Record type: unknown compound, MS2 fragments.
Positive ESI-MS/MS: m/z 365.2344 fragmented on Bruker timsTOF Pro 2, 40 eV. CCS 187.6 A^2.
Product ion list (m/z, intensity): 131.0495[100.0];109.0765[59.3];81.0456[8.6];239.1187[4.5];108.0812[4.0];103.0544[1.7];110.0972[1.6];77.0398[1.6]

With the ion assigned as [M+H]+, the free molecule has mass 365.2344 - 1.0073 = 364.2271.
For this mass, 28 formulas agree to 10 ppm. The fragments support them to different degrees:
C19H29FN4O2 -0.9 ppm, 98%
C22H28N4O +2.2 ppm, 100%
C17H28F4N4 +5.8 ppm, 99%
C15H25FN10 +6.5 ppm, 100%
Candidates C22H28N4O and C15H25FN10 share identical fragment coverage; final call C22H28N4O (+2.2 ppm, RDBE 11).
Candidate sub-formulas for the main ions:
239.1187 C15H15N2O+, loss of C7H14N2
131.0495 C9H7O+, loss of C13H22N4
109.0765 C6H9N2+, loss of C16H20N2O
108.0812 C7H10N+, loss of C15H19N3O
81.0456 C4H5N2+, loss of C18H24N2O
Which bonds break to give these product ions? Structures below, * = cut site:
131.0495 *Cc1cc2ccccc2o1
109.0765 *Cc1nccn1CC
108.0812 *C1CC12CCNCC2
Top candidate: N-[(1-benzofuran-2-yl)methyl]-N-[(1-ethyl-1H-imidazol-2-yl)methyl]-6-azaspiro[2.5]octan-1-amine, C22H28N4O, SMILES CCn1ccnc1CN(Cc1cc2ccccc2o1)C1CC12CCNCC2
